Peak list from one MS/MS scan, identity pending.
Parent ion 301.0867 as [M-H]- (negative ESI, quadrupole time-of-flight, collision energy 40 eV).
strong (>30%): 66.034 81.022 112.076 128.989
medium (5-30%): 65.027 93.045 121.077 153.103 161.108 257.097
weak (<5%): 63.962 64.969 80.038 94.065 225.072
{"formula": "C12H18N2O5S", "smiles": "COCCC1(CNS(=O)(=O)c2c[nH]c(C(=O)O)c2)CC1"}
